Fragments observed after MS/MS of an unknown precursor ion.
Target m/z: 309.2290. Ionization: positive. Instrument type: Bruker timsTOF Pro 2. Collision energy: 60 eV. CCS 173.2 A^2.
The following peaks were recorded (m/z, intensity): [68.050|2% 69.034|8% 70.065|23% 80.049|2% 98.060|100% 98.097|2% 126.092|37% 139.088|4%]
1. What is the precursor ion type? [M+H]+
2. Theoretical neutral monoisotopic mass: 308.2212
3. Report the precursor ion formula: C16H29N4O2+
4. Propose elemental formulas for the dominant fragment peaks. 126.092 C7H12NO+; 98.060 C5H8NO+; 70.065 C4H8N+
5. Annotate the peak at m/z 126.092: C7H12NO+
6. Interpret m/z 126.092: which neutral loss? C9H17N3O
7. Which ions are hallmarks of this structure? 70.065 = pyrrolinium (proline/pyrrolidine immonium)
8. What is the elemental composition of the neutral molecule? C16H28N4O2
9. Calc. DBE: 5
10. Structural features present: lactam; tertiary amine; urea; piperidine
11. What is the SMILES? CN1CCN(C2CCN(CCCN3CCCC3=O)CC2)C1=O
